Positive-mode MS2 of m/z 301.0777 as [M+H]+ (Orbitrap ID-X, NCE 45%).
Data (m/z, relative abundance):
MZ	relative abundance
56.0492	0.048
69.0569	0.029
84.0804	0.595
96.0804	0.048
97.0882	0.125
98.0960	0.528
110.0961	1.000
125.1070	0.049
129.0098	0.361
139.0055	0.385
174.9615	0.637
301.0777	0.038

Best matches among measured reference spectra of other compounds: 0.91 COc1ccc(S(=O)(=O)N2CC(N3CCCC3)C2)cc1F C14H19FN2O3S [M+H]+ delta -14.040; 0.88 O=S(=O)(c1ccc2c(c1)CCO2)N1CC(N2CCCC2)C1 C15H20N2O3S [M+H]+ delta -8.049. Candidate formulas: C10H20O6S2 (+1.0 ppm), C9H18FN2O4PS (-1.6 ppm), C13H17ClN2O2S (+1.7 ppm), C12H17N2O3PS (+2.2 ppm), C18H14ClFO (-4.3 ppm); 30 CHNOPSFCl formulas within 5 ppm. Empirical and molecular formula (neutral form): C13H17ClN2O2S. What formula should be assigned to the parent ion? C13H18ClN2O2S+. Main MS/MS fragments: 174.9615 C6H4ClO2S+, 110.0961 C7H12N+, 98.0960 C6H12N+, 97.0882 C6H11N+, 84.0804 C5H10N+. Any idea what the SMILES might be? O=S(=O)(c1cccc(Cl)c1)N1CC(N2CCCC2)C1.
